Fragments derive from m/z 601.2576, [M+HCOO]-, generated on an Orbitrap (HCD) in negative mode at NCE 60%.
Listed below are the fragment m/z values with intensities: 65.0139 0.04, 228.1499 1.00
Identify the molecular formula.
C31H33FN6O3
Detected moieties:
alcohol, urea, benzene ring, pyrazole, aryl fluoride
Enter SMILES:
Cc1ccc(-n2nc(C(C)(C)C)cc2NC(=O)NCc2cc(F)ccc2Oc2ccc3c(cnn3CCO)c2)cc1
What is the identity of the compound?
Pexmetinib
